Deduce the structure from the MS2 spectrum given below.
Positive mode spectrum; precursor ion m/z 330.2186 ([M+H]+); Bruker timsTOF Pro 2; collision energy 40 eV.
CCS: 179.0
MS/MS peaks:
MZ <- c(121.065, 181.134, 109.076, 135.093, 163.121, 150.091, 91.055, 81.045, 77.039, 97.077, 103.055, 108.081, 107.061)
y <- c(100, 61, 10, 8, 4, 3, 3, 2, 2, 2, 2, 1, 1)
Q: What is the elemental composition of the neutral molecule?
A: C19H27N3O2
Q: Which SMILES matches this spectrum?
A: CCn1cc(C2OCCCC2CNCc2cccc(CO)c2)cn1
Q: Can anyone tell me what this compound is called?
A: {3-[({[(2R,3S)-2-(1-ethyl-1H-pyrazol-4-yl)oxan-3-yl]methyl}amino)methyl]phenyl}methanol
